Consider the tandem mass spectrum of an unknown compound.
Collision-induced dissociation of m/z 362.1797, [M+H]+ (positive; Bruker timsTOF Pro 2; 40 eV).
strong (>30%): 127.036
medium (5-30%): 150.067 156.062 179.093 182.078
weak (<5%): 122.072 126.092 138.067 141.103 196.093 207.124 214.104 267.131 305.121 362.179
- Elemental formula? C18H21F2N5O
- Translate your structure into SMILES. O=C(NCC1CN(Cc2ccc(F)c(F)c2)C1)C1CCc2nncn2C1
